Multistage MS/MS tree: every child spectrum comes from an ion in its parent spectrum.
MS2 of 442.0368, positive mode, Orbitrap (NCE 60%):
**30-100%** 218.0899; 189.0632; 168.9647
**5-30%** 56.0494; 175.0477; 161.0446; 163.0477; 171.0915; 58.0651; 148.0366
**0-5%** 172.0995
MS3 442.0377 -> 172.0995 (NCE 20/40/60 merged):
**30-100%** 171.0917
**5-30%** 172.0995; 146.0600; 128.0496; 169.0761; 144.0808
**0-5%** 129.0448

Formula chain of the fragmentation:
C18H16BrF3N3O2+ -(C7H4BrF3NO2)-> C11H12N2+
PRECURSOR_TYPE:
[M+H]+
What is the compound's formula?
C18H15BrF3N3O2
Any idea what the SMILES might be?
O=C(Cc1ccccc1Br)N1CCN(c2ccnc(C(F)(F)F)c2)C(=O)C1
